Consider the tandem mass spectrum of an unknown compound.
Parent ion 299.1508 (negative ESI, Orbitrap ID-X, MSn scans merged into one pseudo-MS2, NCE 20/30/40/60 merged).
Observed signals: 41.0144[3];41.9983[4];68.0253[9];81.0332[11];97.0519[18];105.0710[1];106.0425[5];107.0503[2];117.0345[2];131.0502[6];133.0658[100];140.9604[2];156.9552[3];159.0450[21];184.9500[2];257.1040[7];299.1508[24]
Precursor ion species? [M-H]-
Precursor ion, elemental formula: C16H19N4O2-
Write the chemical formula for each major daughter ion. 159.0450 C10H7O2-, 133.0658 C9H9O-, 97.0519 C3H5N4-, 81.0332 C3H3N3-, 68.0253 C2H2N3-
Molecular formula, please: C16H20N4O2
From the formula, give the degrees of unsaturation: 9
Please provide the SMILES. n1cn(C(C)C)c(CNC(=O)C2CCOc3ccccc32)n1
Which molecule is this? N-{[4-(propan-2-yl)-4H-1,2,4-triazol-3-yl]methyl}-3,4-dihydro-2H-1-benzopyran-4-carboxamide
